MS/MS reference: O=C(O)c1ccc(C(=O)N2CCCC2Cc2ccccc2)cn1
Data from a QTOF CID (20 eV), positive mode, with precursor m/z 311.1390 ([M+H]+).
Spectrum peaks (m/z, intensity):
DOMINANT (above 30% of base peak): 196.076 265.134 [C17H17N2O+] 293.129 [C18H17N2O2+] 311.140 [C18H19N2O3+]. MINOR (below 5%): 160.113 [C11H14N+] 168.082 [C12H10N+] 174.080 [C10H10N2O+] 182.061 188.108 [C12H14NO+].
